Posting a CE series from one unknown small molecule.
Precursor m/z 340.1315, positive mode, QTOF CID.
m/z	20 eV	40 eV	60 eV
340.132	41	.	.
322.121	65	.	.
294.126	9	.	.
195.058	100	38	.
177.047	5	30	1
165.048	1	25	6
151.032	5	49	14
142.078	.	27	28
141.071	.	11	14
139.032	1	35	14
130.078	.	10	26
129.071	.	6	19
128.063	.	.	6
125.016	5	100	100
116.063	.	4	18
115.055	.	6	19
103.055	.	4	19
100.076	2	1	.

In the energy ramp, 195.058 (C11H12ClO+) starts as the base peak and 125.016 (C7H6Cl+) ends as it.
1. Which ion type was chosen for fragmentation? [M+H]+
2. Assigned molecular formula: C17H22ClNO4
3. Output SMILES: CC(C)(CNC(=O)C1(c2ccccc2Cl)CCOCC1)C(=O)O
